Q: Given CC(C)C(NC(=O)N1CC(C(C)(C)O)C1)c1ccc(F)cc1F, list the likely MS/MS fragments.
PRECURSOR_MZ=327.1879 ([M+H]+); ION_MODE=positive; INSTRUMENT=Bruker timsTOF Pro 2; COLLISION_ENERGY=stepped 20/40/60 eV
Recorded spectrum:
m/z 98.097 | int 0.09 | ann C6H12N+
m/z 101.020 | int 0.02
m/z 116.108 | int 0.04 | ann C6H14NO+
m/z 127.036 | int 1.00 | ann C7H5F2+
m/z 141.051 | int 0.04
m/z 169.083 | int 0.10 | ann C10H11F2+
m/z 241.116 | int 0.05 | ann C12H15F2N2O+
m/z 309.178 | int 0.06 | ann C17H23F2N2O+
m/z 327.189 | int 0.17 | ann C17H25F2N2O2+
